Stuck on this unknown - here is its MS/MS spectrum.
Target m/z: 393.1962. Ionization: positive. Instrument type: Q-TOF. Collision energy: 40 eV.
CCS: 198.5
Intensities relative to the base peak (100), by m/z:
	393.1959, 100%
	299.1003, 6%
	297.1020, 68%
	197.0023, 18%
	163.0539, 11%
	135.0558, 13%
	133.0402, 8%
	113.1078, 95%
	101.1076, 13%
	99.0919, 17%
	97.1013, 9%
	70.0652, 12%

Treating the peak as [M+H]+ leaves a neutral of 393.1962 - 1.0073 = 392.1889 Da.
Tolerance 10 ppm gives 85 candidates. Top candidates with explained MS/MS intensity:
C12H28N10OS2 +0.1 ppm, 93%
C19H28N4O3S +1.8 ppm, 98%
C14H29ClN8OS +4.0 ppm, 93%
Since C19H28N4O3S explains more fragment intensity than any rival, it was chosen (+1.8 ppm, RDBE 8).
The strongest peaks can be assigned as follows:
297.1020 C12H17N4O3S+, loss of C7H12
197.0023 C7H5N2O3S+, loss of C12H24N2
135.0558 C7H7N2O+, loss of C12H22N2O2S
113.1078 C6H13N2+, loss of C13H16N2O3S
101.1076 C5H13N2+, loss of C14H16N2O3S
99.0919 C5H11N2+, loss of C14H18N2O3S
70.0652 C4H8N+, loss of C15H21N3O3S
Substructure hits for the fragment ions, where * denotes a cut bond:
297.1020 *N1CCCN(S(=O)(=O)c2ccc3[nH]c(=O)[nH]c3c2)CC1
197.0023 *S(=O)(=O)c1ccc2[nH]c(=O)[nH]c2c1
135.0558 *c1ccc2[nH]c(=O)[nH]c2c1
113.1078 *CN1CCCN(*)CC1
Confirmed: O=c1[nH]c2ccc(S(=O)(=O)N3CCCN(CC4CCCCC4)CC3)cc2[nH]1 (C19H28N4O3S).
